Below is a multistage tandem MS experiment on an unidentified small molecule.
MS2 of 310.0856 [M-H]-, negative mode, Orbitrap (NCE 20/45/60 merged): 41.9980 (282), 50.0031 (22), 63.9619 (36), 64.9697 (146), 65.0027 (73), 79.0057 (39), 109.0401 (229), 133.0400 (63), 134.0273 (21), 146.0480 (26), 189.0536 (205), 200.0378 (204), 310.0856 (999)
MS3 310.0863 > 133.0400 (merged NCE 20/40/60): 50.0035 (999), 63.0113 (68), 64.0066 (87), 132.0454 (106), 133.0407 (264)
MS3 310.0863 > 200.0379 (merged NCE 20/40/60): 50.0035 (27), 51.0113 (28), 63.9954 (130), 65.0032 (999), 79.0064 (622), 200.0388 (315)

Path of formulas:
C13H16N3O4S- -(C6H11NO3S)-> C7H5N2O-
C13H16N3O4S- -(C5H6N2O)-> C8H10NO3S-
{"formula": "C13H17N3O4S", "name": "5-(5-CYCLOPROPYL-1,3,4-OXADIAZOL-2-YL)-N-(2-METHYLPROPYL)FURAN-2-SULFONAMIDE", "smiles": "CC(C)CNS(=O)(=O)c1ccc(-c2nnc(C3CC3)o2)o1"}
